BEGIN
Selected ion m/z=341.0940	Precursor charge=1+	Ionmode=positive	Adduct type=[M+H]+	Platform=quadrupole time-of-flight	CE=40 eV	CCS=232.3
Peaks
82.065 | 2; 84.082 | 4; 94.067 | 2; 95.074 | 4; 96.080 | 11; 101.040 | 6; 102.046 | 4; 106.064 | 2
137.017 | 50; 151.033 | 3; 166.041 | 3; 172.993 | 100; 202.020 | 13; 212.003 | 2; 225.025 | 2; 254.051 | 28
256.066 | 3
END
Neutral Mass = 340.0858
Formula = C15H18Cl2N4O
Groups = alcohol; tertiary amine; benzene ring; pyrrolidine; aryl chloride
Smiles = OC1(Cn2ccnn2)CCN(CCc2cc(Cl)cc(Cl)c2)C1
